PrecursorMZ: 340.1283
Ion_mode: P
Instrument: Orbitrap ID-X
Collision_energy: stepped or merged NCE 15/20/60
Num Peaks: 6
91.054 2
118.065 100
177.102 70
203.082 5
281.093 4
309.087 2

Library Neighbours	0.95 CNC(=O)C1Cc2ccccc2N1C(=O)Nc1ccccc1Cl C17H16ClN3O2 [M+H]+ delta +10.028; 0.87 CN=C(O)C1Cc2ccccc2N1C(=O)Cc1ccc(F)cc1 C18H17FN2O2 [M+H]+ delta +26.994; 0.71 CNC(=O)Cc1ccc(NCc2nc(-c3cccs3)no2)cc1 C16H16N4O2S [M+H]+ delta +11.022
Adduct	[M+H]+
Candidate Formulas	C19H18FN3S (+1.4 ppm), C12H26N3O2PS2 (+1.8 ppm), C18H17N3O4 (-2.6 ppm), C16H16F3N3O2 (+4.6 ppm); 32 CHNOPSFCl formulas within 5 ppm
Formula	C18H17N3O4
Groups	amide; urea; benzene ring
Smiles	CNC(=O)C1Cc2ccccc2N1C(=O)Nc1ccc2c(c1)OCO2
